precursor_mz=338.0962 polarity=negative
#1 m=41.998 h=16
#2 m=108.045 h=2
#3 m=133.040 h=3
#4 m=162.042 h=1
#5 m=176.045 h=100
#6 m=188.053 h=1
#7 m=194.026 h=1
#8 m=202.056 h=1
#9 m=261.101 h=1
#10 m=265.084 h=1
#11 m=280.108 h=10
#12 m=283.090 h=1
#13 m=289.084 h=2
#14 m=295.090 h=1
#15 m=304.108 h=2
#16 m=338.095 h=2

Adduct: [M-H]-
Formula: C18H17N3O2S
Fragments: 133.040 C7H5N2O-; 41.998 CNO-
Diagnostic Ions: 41.998 = cyanate
Smiles: Cc1ccc(-c2nc(NC(=O)c3ccc(=O)n(C)c3)sc2C)cc1
Instrument: Orbitrap ID-X
Collision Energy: 45% (normalized)
